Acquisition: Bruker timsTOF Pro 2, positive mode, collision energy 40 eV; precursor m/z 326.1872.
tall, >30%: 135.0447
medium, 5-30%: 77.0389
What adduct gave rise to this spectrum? [M+H]+. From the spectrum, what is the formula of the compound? C19H23N3O2. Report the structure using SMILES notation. COc1ccccc1C(=O)N(Cc1cccnc1)CC1CCNC1. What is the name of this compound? 2-methoxy-N-[(pyridin-3-yl)methyl]-N-[(pyrrolidin-3-yl)methyl]benzamide.
